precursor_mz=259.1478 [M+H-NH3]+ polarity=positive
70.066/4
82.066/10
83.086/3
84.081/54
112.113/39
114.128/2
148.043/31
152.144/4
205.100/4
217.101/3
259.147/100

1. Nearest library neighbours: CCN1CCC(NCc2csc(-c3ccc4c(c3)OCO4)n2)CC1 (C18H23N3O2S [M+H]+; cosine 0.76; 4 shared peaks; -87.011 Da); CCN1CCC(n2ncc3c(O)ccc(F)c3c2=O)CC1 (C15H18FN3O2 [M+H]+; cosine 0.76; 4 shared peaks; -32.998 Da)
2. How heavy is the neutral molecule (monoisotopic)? 275.1667
3. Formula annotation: C12H25N3O2S
4. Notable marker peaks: 84.081 = tetrahydropyridinium (piperidine type)
5. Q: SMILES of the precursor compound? C1(N(C)S(=O)(=O)N2CCC(CC)CC2)CC(N)C1
6. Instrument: Bruker timsTOF Pro 2
7. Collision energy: 20 eV
8. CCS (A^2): 155.9
